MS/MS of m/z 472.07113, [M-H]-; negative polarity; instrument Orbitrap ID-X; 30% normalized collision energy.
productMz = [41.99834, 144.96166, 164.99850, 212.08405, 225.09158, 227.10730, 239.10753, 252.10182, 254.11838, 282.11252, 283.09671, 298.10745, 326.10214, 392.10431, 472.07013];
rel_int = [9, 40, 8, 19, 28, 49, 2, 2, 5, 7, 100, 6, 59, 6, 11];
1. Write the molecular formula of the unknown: C24H21Cl2NO5
2. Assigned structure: c1(C(=O)NC(Cc2ccc(-c3c(OC)cccc3OC)cc2)C(=O)O)c(Cl)cccc1Cl
